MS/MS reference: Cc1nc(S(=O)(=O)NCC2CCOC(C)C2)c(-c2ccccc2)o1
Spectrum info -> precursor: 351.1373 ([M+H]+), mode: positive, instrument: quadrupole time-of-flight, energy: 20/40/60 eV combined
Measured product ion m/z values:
77.0401   18 (C6H5+), 89.0398   21, 93.0709   4 (C7H9+), 95.0867   35 (C7H11+), 103.0554   4, 105.0346   87, 111.1050   3 (C7H13N+), 113.0970   9 (C7H13O+), 116.0507   10 (C8H6N+), 117.0389   8, 130.0659   9 (C9H8N+), 152.0172   4, 158.0609   23 (C10H8NO+), 160.0766   8 (C10H10NO+), 222.0230   48 (C10H8NO3S+), 239.0490   100 (C10H11N2O3S+), 240.0333   4 (C10H10NO4S+), 251.0490   93 (C11H11N2O3S+), 333.1279   21 (C17H21N2O3S+), 351.1389   80 (C17H23N2O4S+).
Ion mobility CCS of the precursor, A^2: 180.1
